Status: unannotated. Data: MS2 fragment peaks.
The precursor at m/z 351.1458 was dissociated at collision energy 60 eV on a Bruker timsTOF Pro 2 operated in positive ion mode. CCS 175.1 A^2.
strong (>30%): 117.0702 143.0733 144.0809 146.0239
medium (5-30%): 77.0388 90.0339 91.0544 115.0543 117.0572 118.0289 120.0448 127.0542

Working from [M+H]+: M = 351.1458 - 1.0073 = 350.1385 Da.
Only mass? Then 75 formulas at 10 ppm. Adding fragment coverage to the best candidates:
C12H18N10OS -0.2 ppm, 100%
C16H19FN4O4 -1.5 ppm, 100%
C19H18N4O3 +1.8 ppm, 100%
C17H23N2O4P -2.9 ppm, 100%
Tied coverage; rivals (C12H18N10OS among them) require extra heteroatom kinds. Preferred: C19H18N4O3, +1.8 ppm, RDBE 13.
Working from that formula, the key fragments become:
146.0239 C8H4NO2+, loss of C11H15N3O
144.0809 C10H10N+, loss of C9H9N3O3
143.0733 C10H9N+, loss of C9H10N3O3
127.0542 C10H7+, loss of C9H12N4O3
120.0448 C7H6NO+, loss of C12H13N3O2
118.0289 C7H4NO+, loss of C12H15N3O2
117.0572 C8H7N+, loss of C11H12N3O3
115.0543 C9H7+, loss of C10H12N4O3
90.0339 C6H4N+, loss of C13H15N3O3
Assign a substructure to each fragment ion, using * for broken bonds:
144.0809 *CCc1c[nH]c2ccccc12
143.0733 *CCc1c[nH]c2ccccc12
120.0448 *c1ccc(C(N)=O)cc1
118.0289 *c1ccc(C(N)=O)cc1
Structure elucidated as NC(=O)c1ccc(NC(=O)C(=O)NCCc2c[nH]c3ccccc23)cc1; its formula is C19H18N4O3.
